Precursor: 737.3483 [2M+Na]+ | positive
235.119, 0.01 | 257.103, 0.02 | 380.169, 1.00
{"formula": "C18H23N5O3", "groups": "amide; methoxy; pyrrolidine", "smiles": "COC1CC(c2nc(C3CC3)n[nH]2)N(C(=O)c2noc3c2CCCC3)C1", "instrument": "Bruker timsTOF Pro 2", "collision_energy": "40 eV", "ccs": "274.3"}
